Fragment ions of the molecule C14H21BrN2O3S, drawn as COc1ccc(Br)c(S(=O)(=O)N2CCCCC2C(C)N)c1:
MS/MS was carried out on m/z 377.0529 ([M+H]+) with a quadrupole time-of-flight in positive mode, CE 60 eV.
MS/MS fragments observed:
76.0310 30; 77.0388 34; 78.0467 321; 84.0808 103; 96.0808 53; 110.0968 166; 141.9416 78; 154.9495 519; 156.9662 77; 169.9368 999; 172.9598 28; 182.9575 30; 184.9601 206
CCS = 174.1
